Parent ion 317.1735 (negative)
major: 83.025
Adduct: [M-H]-
Formula: C15H22N6O2
Smiles: Cc1nonc1C(=O)NCC1CCCN(C)C1c1ccnn1C
Instrument: Bruker timsTOF Pro 2
Collision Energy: 20/40/60 eV combined
Ccs: 175.9
